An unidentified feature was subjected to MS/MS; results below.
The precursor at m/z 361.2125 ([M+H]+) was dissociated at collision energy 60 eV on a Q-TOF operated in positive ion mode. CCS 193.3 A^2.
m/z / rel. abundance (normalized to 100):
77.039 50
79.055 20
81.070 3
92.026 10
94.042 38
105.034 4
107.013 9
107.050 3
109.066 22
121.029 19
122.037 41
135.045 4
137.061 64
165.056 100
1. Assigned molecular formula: C20H28N2O4
2. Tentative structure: COc1ccc(C(=O)N2CCC(NC(=O)C(C)C3CC3)CC2)cc1OC
3. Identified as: 2-cyclopropyl-N-[1-(3,4-dimethoxybenzoyl)piperidin-4-yl]propanamide
